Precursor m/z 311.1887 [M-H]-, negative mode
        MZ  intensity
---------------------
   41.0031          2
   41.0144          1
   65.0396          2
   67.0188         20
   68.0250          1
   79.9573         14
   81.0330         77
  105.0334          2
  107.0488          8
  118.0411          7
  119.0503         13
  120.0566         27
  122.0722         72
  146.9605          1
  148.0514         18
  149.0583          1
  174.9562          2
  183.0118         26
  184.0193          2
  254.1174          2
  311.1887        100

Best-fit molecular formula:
C18H24N4O
Write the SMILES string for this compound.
CC(C)CC(NC(=O)C1CCn2ncnc2C1)c1ccccc1
MS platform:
Orbitrap ID-X, MSn scans merged into one pseudo-MS2
Energy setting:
stepped or merged NCE 20/40/45/60
